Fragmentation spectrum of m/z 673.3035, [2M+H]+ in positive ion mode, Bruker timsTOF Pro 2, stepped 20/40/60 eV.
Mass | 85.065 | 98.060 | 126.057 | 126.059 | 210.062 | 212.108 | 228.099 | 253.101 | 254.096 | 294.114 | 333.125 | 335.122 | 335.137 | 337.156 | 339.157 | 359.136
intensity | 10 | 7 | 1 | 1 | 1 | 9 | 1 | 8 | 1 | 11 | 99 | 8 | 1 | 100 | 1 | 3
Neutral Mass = 336.1485
Formula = C17H21FN2O4
Fragments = 337.156 C17H22FN2O4+, 212.108 C11H15FNO2+, 98.060 C5H8NO+, 85.065 C5H9O+
Smiles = N(C(=O)C1CC(=O)N(C)C1)c1cc(F)ccc1OCC1CCCO1
